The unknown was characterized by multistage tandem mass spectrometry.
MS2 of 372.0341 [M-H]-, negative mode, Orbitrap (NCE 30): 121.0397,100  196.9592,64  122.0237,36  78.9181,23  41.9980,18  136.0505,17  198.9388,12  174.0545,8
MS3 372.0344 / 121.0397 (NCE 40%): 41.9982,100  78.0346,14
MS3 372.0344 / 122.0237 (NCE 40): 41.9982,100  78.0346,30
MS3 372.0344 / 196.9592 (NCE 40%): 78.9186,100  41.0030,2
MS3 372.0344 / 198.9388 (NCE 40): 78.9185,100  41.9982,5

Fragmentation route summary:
C17H15BrN3O2-, minus C11H10BrNO gives C6H5N2O-
Q: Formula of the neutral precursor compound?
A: C17H16BrN3O2
Q: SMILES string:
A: c1cc(C2(O)CC(CC)=NN2C(=O)c2ccncc2)ccc1Br
